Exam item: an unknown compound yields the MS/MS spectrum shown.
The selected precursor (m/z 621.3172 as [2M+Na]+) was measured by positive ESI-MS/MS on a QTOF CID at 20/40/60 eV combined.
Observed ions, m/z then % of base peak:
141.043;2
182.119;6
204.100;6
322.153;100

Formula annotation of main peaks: 322.153 C17H21N3NaO2+. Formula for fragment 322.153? C17H21N3NaO2+. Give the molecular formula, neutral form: C17H21N3O2. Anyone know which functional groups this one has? amide; benzene ring; pyrrolidine. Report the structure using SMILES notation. O=C(CCc1nc(-c2ccccc2)no1)N1CCC(C)(C)C1.
